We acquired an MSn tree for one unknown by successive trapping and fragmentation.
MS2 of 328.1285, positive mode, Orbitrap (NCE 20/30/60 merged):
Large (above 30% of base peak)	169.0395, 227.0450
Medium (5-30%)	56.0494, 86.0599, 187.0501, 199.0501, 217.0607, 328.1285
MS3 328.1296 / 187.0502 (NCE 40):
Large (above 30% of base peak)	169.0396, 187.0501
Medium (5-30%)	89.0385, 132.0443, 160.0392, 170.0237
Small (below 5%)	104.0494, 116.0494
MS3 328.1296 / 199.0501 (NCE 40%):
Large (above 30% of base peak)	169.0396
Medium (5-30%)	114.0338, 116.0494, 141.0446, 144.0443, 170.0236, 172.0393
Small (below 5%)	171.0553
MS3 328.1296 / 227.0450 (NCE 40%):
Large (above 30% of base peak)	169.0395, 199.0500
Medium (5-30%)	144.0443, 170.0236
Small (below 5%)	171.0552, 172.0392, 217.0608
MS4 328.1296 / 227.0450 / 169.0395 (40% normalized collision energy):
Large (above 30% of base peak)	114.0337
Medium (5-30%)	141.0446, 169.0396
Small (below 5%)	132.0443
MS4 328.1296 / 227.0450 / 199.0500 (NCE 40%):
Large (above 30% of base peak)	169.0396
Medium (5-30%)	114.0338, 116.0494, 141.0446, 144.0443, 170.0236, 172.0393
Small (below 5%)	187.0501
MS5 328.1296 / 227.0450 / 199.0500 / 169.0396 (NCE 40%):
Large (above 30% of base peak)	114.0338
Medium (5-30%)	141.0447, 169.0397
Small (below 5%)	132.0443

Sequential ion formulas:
C17H18N3O4+, minus C7H11NO2 gives C10H7N2O2+
C17H18N3O4+, minus C6H11NO2 gives C11H7N2O2+
C17H18N3O4+, minus C5H11NO gives C12H7N2O3+, minus C2H2O2 gives C10H5N2O+
C17H18N3O4+, minus C5H11NO gives C12H7N2O3+, minus CO gives C11H7N2O2+, minus CH2O gives C10H5N2O+
Question: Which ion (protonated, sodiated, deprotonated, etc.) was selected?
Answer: [M+H]+
Question: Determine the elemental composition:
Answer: C17H17N3O4
Question: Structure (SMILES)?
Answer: c1nc2c(oc3ccccc32)c(=O)n1CC(=O)NC1CCOCC1
